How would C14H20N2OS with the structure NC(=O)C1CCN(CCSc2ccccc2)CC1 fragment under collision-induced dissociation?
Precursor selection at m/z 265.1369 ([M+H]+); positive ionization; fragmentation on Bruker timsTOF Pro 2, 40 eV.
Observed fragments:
           m/z  интенсивность      отнесение
============================================
        91.056              3
       103.056              4
       104.063              3
       109.011            100         C6H5S+
       135.027             31         C8H7S+
       137.042             41         C8H9S+
CCS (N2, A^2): 159.7
